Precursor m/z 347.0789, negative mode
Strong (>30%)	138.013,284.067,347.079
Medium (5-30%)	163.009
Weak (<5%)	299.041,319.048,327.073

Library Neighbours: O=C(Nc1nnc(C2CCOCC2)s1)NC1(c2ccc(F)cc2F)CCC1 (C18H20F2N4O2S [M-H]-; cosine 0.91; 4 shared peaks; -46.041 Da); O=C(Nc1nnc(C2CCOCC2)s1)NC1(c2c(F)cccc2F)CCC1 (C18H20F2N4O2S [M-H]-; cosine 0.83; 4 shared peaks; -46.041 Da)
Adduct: [M-H]-
Neutral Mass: 348.0856
Candidate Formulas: C10H13F5N4O4 (+1.4 ppm), C16H14F2N4OS (+1.5 ppm), C13H13ClN8O2 (+3.4 ppm), C8H13ClF4N8O (+7.1 ppm), C13H15ClF6N2 (+9.7 ppm); 108 CHNOPSFCl formulas within 10 ppm
Formula: C16H14F2N4OS
Neutral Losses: FH (hydrogen fluoride) to 327.073
Rdbe: 11
Groups: nitrile; urea; benzene ring; aryl fluoride
Smiles: Cc1nsc(NC(=O)NC2(c3c(F)cccc3F)CCC2)c1C#N
Instrument: Bruker timsTOF Pro 2
Collision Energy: 20 eV
Ccs: 179.9
